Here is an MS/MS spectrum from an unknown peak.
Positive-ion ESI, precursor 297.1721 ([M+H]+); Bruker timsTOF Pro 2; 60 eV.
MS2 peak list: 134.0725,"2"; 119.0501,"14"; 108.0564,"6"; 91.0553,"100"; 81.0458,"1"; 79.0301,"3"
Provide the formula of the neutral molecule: C17H20N4O. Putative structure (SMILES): Cc1ccccc1C(=O)NC1CCN(c2cnccn2)CC1.
